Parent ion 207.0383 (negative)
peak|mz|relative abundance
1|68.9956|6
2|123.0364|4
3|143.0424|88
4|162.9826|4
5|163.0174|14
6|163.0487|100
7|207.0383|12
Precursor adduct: [M-H]-
Theoretical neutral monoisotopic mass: 208.0460
Possible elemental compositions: C12H10ClF (+0.3 ppm), C7H7F3N2O2 (-1.9 ppm), C10H6F2N2O (+3.6 ppm); 5 CHNOPSFCl formulas within 5 ppm
Composition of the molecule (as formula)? C7H7F3N2O2
Q: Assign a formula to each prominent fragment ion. 163.0487 C6H6F3N2-, 143.0424 C6H5F2N2-, 68.9956 CF3-
Ring/double-bond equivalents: 4
Predicted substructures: carboxylic acid, pyrazole, trifluoromethyl
What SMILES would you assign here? Cc1cc(C(F)(F)F)nn1CC(=O)O
MS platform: Orbitrap ID-X
CE: NCE 20%
